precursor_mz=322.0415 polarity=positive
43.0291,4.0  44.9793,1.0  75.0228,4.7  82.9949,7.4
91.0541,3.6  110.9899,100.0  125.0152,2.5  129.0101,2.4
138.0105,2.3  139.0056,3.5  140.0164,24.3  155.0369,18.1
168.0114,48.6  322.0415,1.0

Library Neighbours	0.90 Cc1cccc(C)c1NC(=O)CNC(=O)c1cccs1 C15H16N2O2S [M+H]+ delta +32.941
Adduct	[M+H]+
Neutral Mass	321.0339
Candidate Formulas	C8H11ClF3N3O5 (+0.9 ppm), C14H12ClN3O2S (+1.1 ppm), C10H15Cl2F2NO4 (-1.2 ppm), C10H2F3N9O (+2.4 ppm), C8H13F2NO8S (+3.8 ppm); 40 CHNOPSFCl formulas within 5 ppm
Formula	C14H12ClN3O2S
Fragments	168.0114 C7H6NO2S+, 155.0369 C7H8ClN2+, 140.0164 C6H6NOS+, 110.9899 C5H3OS+, 91.0541 C7H7+, 82.9949 C4H3S+, 75.0228 C6H3+, 43.0291 CH3N2+
Diagnostic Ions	125.0152 = chlorobenzyl; 91.0541 = benzyl/tropylium
Rdbe	10
Groups	amide, benzene ring, thiophene, aryl chloride
Smiles	C(=O)(CNC(=O)c1cccs1)NN=Cc1cccc(Cl)c1
Instrument	Orbitrap ID-X, MSn scans merged into one pseudo-MS2
Collision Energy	NCE 15/20/40/60 merged
